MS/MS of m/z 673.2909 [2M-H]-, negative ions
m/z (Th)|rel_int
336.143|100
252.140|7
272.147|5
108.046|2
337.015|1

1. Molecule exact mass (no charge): 337.1489
2. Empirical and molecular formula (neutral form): C18H21F2NO3
3. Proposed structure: CC1(C(=O)N2CCC(c3ccccc3C(=O)O)CC2)CC(F)(F)C1
4. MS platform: Bruker timsTOF Pro 2
5. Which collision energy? stepped 20/40/60 eV
6. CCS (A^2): 260.7
